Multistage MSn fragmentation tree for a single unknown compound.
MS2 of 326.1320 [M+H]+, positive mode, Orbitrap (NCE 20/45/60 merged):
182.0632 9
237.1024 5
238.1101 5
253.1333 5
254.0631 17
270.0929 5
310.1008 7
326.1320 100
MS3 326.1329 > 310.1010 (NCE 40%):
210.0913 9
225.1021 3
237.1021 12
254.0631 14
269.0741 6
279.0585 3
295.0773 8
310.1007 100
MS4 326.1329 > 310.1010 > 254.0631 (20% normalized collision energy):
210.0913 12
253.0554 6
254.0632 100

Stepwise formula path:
C18H20N3OS+ -(CH4)-> C17H16N3OS+ -(C2H4N2)-> C15H12NOS+
1. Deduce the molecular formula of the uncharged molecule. C18H19N3OS
2. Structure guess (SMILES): CNc1nc(-c2ccccc2)c(-c2ncc(C)c(OC)c2C)s1
